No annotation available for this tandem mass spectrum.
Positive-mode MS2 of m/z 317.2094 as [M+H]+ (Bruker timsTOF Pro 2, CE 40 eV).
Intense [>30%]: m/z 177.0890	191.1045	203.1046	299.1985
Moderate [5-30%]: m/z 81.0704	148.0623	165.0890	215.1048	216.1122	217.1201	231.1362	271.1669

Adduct [M+H]+ -> M = 317.2094 - 1.0073 = 316.2021 Da
Accurate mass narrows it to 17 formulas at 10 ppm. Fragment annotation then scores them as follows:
C14H29N4O2P -2.2 ppm, 98%
C15H29ClN4O -2.7 ppm, 98%
C16H24N6O +3.0 ppm, 100%
C15H28N2O5 +7.3 ppm, 100%
Equal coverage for C16H24N6O and C15H28N2O5 in the MS/MS; the formula we report is C16H24N6O (+3.0 ppm, RDBE 8).
Explaining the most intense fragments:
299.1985 C16H23N6+, loss of water (H2O)
231.1362 C11H15N6+, loss of C5H10O
217.1201 C10H13N6+, loss of C6H12O
203.1046 C9H11N6+, loss of C7H14O
191.1045 C8H11N6+, loss of C8H14O
177.0890 C7H9N6+, loss of C9H16O
148.0623 C6H6N5+, loss of C10H19NO
Cleavage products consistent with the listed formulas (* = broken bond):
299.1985 *C1CCN(c2nc(N)c3cnn(C)c3n2)CC1C1CCCC1
231.1362 *C1CCN(c2nc(N)c3cnn(C)c3n2)CC1*
203.1046 *CCN(C*)c1nc(N)c2cnn(C)c2n1
148.0623 *c1nc(N)c2cnn(C)c2n1
Hit: rac-(3R,4R)-1-{4-amino-1-methyl-1H-pyrazolo[3,4-d]pyrimidin-6-yl}-3-cyclopentylpiperidin-4-ol, C16H24N6O, Cn1ncc2c(N)nc(N3CCC(O)C(C4CCCC4)C3)nc21
